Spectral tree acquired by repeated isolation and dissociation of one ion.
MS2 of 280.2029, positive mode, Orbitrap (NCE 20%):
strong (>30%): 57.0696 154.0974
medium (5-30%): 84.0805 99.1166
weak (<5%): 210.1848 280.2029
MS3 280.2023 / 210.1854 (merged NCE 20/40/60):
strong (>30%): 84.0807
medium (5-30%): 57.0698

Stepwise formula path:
C15H26N3O2+, minus C2H2N2O gives C13H24NO+
ADDUCT: [M+H]+
FORMULA: C15H25N3O2
SMILES: CCCC(C(=O)N1CCCCC1c1ncon1)C(C)C
